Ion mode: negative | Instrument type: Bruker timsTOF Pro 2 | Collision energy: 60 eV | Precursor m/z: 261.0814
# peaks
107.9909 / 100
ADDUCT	[M-H]-
CANDIDATE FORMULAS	C12H14N4OS (-0.6 ppm), C11H16ClFN2O2 (+0.9 ppm), C9H12F2N4O3 (+3.5 ppm), C11H18O5S (+4.5 ppm); 24 CHNOPSFCl formulas within 10 ppm
FORMULA	C12H14N4OS
FRAGMENTS	107.9909 C5H2NS-
SMILES	c1sc(CNc2nnc(C(C)(C)C)o2)cc1C#N
